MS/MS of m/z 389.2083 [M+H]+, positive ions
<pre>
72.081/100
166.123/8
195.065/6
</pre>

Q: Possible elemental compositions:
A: C17H35F2O3PS (-0.6 ppm), C16H31F3N2O3S (+0.7 ppm), C21H28N2O5 (+3.1 ppm); 41 CHNOPSFCl formulas within 5 ppm
Q: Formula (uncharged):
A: C21H28N2O5
Q: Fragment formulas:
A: 195.065 C10H11O4+; 166.123 C10H16NO+; 72.081 C4H10N+
Q: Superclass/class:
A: Benzenoids > Benzene and substituted derivatives > Benzoic acids and derivatives
Q: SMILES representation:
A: CN(C)CCOc1ccc(CNC(=O)c2cc(OC)c(OC)c(OC)c2)cc1
Q: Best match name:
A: trimethobenzamide
Q: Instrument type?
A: Orbitrap ID-X
Q: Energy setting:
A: NCE 30%
